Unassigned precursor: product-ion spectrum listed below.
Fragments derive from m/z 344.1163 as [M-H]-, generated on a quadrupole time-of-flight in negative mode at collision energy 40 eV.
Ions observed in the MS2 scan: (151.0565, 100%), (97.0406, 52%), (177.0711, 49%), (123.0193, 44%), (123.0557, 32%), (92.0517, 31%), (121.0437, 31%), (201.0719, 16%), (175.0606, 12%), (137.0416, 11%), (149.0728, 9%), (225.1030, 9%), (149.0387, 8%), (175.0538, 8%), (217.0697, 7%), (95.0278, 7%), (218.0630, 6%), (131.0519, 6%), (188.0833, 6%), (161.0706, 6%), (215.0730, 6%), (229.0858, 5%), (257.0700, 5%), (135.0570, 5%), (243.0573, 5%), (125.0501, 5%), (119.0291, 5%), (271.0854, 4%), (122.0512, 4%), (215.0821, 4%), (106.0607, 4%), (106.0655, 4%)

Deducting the [M-H]- adduct from the precursor gives 344.1163 + 1.0073 = 345.1236 Da.
Formula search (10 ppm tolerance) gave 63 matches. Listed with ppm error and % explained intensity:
C16H16FN5O3 -0.4 ppm, 99%
C10H17FN9O2P +2.6 ppm, 99%
C11H16F5N5O2 +3.4 ppm, 97%
C11H19N7O4S +4.8 ppm, 99%
Tie-break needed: C16H16FN5O3 = C11H19N7O4S on fragment coverage. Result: C16H16FN5O3 (-0.4 ppm, RDBE 11).
What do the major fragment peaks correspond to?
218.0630 C12H9FNO2-, loss of C4H6N4O
151.0565 C9H8FO-, loss of C7H7N5O2
137.0416 C8H6FO-, loss of C8H9N5O2
123.0193 C5H3N2O2-, loss of C11H12FN3O
119.0291 C8H4F-, loss of C8H11N5O3
Give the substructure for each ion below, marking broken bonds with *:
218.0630 *C(=O)NC(C)c1oc2ccc(F)cc2c1C
151.0565 *c1oc2ccc(F)cc2c1C
137.0416 *c1oc2ccc(F)cc2c1*
Formula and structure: C16H16FN5O3; O=C(N)Cn1cc(C(=O)NC(C)c2oc3ccc(F)cc3c2C)nn1
